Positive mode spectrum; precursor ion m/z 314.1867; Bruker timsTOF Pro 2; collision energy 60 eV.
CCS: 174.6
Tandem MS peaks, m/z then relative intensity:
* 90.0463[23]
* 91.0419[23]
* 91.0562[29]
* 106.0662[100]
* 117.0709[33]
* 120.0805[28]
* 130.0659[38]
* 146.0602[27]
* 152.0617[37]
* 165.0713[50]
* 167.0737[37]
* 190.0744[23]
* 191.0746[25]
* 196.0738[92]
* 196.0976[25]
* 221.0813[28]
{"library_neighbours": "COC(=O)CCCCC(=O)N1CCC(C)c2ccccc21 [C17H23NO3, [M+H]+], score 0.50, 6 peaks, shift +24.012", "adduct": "[M+H-H2O]+", "formula": "C18H25N3O3", "fragments": "130.0659 C9H8N+, 117.0709 C9H9+, 106.0662 C7H8N+", "rdbe": "8", "smiles": "O=C(CN1CCC(c2ccccc2)NC1=O)NCC1CCCC1O"}
